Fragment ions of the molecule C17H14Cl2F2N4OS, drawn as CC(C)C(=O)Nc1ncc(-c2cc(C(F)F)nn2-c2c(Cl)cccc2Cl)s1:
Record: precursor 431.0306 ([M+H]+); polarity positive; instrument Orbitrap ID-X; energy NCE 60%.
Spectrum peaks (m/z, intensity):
41.0387 27
43.0544 29
53.0023 6
55.0542 6
59.9904 7
148.0030 12
171.9718 8
232.9941 8
263.9923 16
267.0374 9
267.9625 13
274.9957 9
278.9559 7
282.9911 7
283.9988 100
285.9873 6
298.9613 38
308.9944 6
340.9830 22
360.9892 84
